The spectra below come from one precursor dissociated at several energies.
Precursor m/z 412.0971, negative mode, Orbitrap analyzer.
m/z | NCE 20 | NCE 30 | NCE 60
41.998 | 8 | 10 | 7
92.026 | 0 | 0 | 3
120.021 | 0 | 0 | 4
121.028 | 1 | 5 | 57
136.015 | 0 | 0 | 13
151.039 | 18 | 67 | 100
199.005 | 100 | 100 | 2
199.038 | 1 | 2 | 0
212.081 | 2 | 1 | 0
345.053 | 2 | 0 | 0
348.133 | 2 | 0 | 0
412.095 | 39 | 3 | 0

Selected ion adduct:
[M-H]-
Formula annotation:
C20H19N3O5S
Please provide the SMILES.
COC(=O)c1ccc(S(=O)(=O)Nc2ccccc2Cc2nc(C3CC3)no2)cc1
